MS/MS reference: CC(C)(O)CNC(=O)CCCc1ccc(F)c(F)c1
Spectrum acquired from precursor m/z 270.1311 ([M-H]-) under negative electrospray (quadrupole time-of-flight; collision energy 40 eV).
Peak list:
<mz_values>127.0365 114.0545 72.0451</mz_values>
<intensity_values>100 9 6</intensity_values>
<ion>"C7H5F2-" "C5H8NO2-" "C3H6NO-"</ion>
Ion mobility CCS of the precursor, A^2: 163.7
